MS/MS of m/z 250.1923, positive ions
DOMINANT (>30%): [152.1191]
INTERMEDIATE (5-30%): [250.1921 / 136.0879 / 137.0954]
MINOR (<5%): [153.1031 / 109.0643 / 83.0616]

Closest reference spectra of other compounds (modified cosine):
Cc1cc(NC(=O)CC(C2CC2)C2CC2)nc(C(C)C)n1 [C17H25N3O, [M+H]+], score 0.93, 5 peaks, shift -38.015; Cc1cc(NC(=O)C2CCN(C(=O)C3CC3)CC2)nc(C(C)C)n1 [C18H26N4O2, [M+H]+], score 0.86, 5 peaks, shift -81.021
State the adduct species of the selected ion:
[M+H]+
Neutral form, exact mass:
249.1841
Formulas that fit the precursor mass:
C12H28NO2P (-3.0 ppm), C14H23N3O (+3.7 ppm), C7H20FN9 (+9.8 ppm), C11H27N3OS (-9.9 ppm); 6 CHNOPSFCl formulas within 10 ppm
Based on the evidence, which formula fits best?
C14H23N3O
Identify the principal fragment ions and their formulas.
152.1191 C8H14N3+, 136.0879 C7H10N3+
To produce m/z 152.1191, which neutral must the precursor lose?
C6H10O
Structure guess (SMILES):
Cc1cc(NC(=O)CCC(C)C)nc(C(C)C)n1
Instrument:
Bruker timsTOF Pro 2
CE:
20/40/60 eV combined
